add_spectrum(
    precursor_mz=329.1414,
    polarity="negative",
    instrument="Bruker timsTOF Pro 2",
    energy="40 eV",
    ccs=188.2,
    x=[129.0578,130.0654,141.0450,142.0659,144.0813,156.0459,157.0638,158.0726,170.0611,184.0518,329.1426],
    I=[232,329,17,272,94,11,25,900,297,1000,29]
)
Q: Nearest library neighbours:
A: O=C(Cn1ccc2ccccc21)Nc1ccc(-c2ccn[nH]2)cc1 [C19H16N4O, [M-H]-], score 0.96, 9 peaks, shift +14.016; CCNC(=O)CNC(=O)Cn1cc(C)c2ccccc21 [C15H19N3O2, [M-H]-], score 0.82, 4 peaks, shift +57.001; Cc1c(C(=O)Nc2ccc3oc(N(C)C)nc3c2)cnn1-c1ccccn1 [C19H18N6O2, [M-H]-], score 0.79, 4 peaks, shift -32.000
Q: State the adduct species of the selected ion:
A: [M-H]-
Q: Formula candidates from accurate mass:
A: C13H24F2O7 (-1.0 ppm), C20H18N4O (+1.9 ppm), C13H28Cl2N2O3 (+3.0 ppm), C12H28ClN2O4P (+3.5 ppm), C17H28ClO2P (-8.7 ppm); 49 CHNOPSFCl formulas within 10 ppm
Q: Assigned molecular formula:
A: C20H18N4O
Q: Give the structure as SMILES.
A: c1c(C)n(CC(=O)Nc2ccc(-c3cc[nH]n3)cc2)c2ccccc12
